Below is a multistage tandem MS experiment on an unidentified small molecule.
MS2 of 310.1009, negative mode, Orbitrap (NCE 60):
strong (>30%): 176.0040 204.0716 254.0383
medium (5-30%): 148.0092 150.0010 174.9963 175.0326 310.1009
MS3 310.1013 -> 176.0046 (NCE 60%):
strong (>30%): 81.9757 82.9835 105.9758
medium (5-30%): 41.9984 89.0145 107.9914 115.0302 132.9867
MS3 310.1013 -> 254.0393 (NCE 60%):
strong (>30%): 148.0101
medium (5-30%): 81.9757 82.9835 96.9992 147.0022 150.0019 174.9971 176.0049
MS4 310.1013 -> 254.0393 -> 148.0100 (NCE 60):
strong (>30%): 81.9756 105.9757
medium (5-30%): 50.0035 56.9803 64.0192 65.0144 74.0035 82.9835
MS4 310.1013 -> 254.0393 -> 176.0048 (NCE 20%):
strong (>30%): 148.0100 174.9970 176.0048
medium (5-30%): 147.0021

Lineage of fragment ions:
C17H16N3OS- -(C9H12N)-> C8H4N2OS-
C17H16N3OS- -(C4H8)-> C13H8N3OS- -(C6H4NO)-> C7H4N2S-
C17H16N3OS- -(C4H8)-> C13H8N3OS- -(C5H4N)-> C8H4N2OS-
adduct	[M-H]-
formula	C17H17N3OS
smiles	CCC1CCc2c(sc(NC(=O)c3ccncc3)c2C#N)C1
